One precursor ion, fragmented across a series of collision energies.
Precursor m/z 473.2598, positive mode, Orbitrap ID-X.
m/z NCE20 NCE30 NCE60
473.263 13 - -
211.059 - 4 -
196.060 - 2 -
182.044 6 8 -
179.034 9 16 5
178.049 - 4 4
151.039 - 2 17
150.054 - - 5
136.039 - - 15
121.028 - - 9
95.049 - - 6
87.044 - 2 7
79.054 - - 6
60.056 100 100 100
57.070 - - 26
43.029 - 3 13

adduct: [M+H]+
formula: C21H36N4O8
class: Fatty Acyls / Fatty acid esters
smiles: CCCCCCCC(=O)OCC(O)C(OC)C1OC(C(=O)O)=CC(N=C(N)N)C1NC(C)=O
name: Laninamivir octanoate
